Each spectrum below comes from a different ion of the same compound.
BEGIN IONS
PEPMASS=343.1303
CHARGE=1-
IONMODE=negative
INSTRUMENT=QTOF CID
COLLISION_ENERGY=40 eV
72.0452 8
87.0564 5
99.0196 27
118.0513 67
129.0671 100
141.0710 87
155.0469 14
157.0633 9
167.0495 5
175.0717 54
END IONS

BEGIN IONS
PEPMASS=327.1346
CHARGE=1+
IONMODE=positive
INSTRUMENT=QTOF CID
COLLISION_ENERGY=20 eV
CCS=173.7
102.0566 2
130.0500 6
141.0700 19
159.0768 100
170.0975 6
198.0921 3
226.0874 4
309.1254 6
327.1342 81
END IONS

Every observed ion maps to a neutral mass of 344.1376 from 343.1303 as [M-H]-, 344.1379 from 327.1346 as [M+H-H2O]+.
Formula	C18H20N2O5
Fragments	from the [M-H]- precursor, 175.0717 C6H11N2O4-; 141.0710 C11H9-; 129.0671 C5H9N2O2-; 118.0513 C4H8NO3-; 99.0196 C3H3N2O2-
Smiles	CC(O)(CNC(=O)CNC(=O)Cc1cccc2ccccc12)C(=O)O
